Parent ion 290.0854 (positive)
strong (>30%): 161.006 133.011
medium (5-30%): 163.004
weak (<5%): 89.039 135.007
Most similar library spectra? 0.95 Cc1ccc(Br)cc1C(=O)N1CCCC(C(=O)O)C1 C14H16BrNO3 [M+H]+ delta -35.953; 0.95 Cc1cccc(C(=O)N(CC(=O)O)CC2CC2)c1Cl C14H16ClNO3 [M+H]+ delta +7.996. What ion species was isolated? [M+H]+. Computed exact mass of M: 289.0773. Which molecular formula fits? C15H15NO3S. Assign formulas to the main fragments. 161.006 C9H5OS+, 133.011 C8H5S+. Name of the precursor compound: methyl 1-(1-benzothiophene-5-carbonyl)pyrrolidine-2-carboxylate. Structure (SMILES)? COC(=O)C1CCCN1C(=O)c1ccc2sccc2c1. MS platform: Bruker timsTOF Pro 2. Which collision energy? 40 eV. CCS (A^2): 164.3.
